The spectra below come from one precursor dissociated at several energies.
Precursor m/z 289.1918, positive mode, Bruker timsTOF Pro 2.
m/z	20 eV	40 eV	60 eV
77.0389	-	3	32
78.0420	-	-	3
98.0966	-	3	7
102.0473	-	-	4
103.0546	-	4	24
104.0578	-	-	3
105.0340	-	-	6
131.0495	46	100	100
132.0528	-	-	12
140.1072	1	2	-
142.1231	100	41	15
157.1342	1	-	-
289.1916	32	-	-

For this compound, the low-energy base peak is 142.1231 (C8H16NO+) and the high-energy base peak is 131.0495 (C9H7O+).
- What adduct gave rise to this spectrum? [M+H]+
- Can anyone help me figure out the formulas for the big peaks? 142.1231 C8H16NO+, 131.0495 C9H7O+, 103.0546 C8H7+, 77.0389 C6H5+
- Determine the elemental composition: C17H24N2O2
- Name: 2-[4-({[(1-benzofuran-2-yl)methyl]amino}methyl)piperidin-1-yl]ethan-1-ol
- Structure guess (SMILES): OCCN1CCC(CNCc2cc3ccccc3o2)CC1
